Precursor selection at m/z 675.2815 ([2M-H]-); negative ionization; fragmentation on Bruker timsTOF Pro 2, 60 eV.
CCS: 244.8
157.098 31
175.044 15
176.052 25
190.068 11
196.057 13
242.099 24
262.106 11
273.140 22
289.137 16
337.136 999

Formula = C17H20F2N2O3
Fragments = 157.098 C7H13N2O2-
Smiles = CC1(NCC(=O)O)CCN(C(=O)C2CC2c2ccc(F)cc2F)C1
